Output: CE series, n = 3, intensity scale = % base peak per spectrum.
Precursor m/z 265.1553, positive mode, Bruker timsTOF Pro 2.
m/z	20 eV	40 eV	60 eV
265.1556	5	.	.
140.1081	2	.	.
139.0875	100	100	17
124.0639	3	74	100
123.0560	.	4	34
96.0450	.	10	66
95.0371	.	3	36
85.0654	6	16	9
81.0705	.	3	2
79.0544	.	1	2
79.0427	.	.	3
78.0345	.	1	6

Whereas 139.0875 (C7H11N2O+) is the most intense fragment under gentle conditions, 124.0639 (C6H8N2O+) prevails under harsh ones.
1. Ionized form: [M+H]+
2. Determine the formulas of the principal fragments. 139.0875 C7H11N2O+, 124.0639 C6H8N2O+, 123.0560 C6H7N2O+, 96.0450 C5H6NO+, 95.0371 C5H5NO+, 85.0654 C5H9O+
3. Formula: C14H20N2O3
4. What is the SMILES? COc1cccnc1N(C)C(=O)CC1CCCCO1
5. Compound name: N-(3-methoxypyridin-2-yl)-N-methyl-2-(oxan-2-yl)acetamide
